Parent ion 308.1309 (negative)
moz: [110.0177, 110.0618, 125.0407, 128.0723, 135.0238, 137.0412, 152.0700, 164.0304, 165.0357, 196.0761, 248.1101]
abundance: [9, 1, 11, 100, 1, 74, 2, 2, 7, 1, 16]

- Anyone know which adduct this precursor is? [M-H]-
- Predicted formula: C16H20FNO4
- Product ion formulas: 248.1101 C14H15FNO2-; 165.0357 C9H6FO2-; 137.0412 C8H6FO-; 128.0723 C6H10NO2-; 125.0407 C7H6FO-; 110.0177 C6H3FO-
- Suggested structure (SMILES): COc1ccc(CCC(=O)N2CCC(C(=O)O)CC2)cc1F
- MS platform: Bruker timsTOF Pro 2
- Which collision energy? 40 eV
- CCS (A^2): 169.5
